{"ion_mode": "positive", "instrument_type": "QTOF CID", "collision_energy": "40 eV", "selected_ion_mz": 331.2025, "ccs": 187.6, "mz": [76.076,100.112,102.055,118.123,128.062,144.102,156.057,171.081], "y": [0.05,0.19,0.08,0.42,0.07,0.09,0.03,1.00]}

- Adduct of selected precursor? [M+H]+
- MolecularFormula: C19H26N2O3
- SMILES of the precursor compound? c1cc2cc(OC)ccc2cc1CNC(=O)N(CC(C)O)C(C)C
